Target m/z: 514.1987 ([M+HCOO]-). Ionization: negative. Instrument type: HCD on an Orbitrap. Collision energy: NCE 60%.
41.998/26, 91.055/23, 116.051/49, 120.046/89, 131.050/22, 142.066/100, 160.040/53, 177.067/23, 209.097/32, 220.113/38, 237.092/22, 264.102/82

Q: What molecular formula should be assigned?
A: C28H27N3O4
Q: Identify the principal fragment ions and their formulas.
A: 264.102 C17H14NO2-; 142.066 C10H8N-; 120.046 C7H6NO-
Q: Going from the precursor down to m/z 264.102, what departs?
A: C12H14N2O4
Q: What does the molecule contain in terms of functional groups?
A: ester, amide, methoxy, benzene ring, indole
Q: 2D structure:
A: COC(=O)C(Cc1ccccc1)NC(=O)C(Cc1c[nH]c2ccccc12)NC(=O)c1ccccc1
